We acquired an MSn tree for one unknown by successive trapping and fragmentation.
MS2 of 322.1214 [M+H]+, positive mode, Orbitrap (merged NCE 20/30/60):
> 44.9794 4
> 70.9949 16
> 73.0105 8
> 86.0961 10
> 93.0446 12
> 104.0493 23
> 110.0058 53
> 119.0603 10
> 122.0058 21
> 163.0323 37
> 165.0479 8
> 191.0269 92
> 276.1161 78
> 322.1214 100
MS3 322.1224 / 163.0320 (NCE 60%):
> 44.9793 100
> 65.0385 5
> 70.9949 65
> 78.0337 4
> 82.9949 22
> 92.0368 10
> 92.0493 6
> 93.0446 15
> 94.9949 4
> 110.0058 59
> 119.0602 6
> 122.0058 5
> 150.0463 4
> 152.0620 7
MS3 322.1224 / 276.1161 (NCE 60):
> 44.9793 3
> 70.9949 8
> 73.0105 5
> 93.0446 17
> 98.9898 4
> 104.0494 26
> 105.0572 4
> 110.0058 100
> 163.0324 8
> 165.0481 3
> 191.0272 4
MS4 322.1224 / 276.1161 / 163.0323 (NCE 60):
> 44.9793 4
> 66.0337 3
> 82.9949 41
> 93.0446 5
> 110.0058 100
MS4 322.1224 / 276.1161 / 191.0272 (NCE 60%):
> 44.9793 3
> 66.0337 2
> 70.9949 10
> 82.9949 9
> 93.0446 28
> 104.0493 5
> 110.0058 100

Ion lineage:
C15H20N3O3S+, minus C7H13NO3 gives C8H7N2S+
C15H20N3O3S+, minus CH2O2 gives C14H18N3OS+, minus C6H11NO gives C8H7N2S+
C15H20N3O3S+, minus CH2O2 gives C14H18N3OS+, minus C5H11N gives C9H7N2OS+
Which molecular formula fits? C15H19N3O3S. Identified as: EiM08-09945. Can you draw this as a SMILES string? Cc1nc(-n2cccc2)sc1C(=O)NC(CC(C)C)C(=O)O.
